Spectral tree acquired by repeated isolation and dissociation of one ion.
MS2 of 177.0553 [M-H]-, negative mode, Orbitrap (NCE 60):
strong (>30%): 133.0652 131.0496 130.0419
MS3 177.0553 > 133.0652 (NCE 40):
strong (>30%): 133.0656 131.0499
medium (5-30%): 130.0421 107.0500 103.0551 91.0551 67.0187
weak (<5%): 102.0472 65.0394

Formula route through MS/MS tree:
C10H9O3- -(CO2)-> C9H9O-
Formula: C10H10O3
Smiles: Cc1cccc2c1CC(C(=O)O)O2
